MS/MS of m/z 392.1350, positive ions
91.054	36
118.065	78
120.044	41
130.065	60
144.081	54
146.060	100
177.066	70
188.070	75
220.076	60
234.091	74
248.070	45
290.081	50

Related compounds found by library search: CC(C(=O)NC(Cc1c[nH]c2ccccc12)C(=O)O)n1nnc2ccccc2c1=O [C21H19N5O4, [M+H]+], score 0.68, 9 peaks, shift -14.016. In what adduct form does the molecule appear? [M+H]+. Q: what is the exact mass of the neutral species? 391.1281. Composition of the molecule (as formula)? C20H17N5O4. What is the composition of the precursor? C20H18N5O4+. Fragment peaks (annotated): 188.070 C11H10NO2+, 144.081 C10H10N+, 130.065 C9H8N+, 118.065 C8H8N+. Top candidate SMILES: O=C(Cn1nnc2ccccc2c1=O)NC(Cc1c[nH]c2ccccc12)C(=O)O. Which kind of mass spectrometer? Orbitrap ID-X, MSn scans merged into one pseudo-MS2. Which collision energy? stepped or merged NCE 15/20/40/60.
